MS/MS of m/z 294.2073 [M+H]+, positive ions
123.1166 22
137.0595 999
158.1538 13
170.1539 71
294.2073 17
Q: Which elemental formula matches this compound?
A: C17H27NO3
Q: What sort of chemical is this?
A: Benzenoids / Phenols
Q: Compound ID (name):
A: Nordihydrocapsaicin
Q: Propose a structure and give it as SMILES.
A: COc1cc(CNC(=O)CCCCCC(C)C)ccc1O
Q: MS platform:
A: Orbitrap ID-X
Q: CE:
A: NCE 15%
